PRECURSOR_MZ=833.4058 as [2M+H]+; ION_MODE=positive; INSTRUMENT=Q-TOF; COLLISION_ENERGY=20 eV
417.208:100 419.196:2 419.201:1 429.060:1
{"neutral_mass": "416.1994", "formula": "C20H28N6O2S"}
